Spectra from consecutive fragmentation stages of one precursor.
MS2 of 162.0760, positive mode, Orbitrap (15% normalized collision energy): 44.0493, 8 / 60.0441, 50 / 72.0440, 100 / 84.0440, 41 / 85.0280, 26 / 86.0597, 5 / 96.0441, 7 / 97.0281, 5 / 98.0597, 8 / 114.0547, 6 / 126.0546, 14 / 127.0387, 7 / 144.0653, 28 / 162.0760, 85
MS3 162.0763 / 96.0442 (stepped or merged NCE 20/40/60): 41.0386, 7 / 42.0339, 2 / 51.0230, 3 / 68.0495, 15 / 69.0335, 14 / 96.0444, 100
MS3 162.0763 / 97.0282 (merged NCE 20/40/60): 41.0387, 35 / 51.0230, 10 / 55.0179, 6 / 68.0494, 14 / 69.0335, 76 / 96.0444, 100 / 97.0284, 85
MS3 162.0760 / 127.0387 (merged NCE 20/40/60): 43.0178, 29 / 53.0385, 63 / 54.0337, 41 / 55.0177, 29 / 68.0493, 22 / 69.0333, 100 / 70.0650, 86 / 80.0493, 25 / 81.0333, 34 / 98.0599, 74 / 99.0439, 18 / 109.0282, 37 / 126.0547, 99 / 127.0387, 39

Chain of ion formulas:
C6H12NO4+, minus CH6O3 gives C5H6NO+
C6H12NO4+, minus CH7NO2 gives C5H5O2+
C6H12NO4+, minus H5NO gives C6H7O3+
ADDUCT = [M+H-H2O]+
FORMULA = C6H13NO5
CLASS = Organooxygen compounds / Carbohydrates and carbohydrate conjugates
NAME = (2R,3R,4S,5R)-2-amino-3,4,5,6-tetrahydroxyhexanal
SMILES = C(N)(C=O)C(O)C(O)C(O)CO
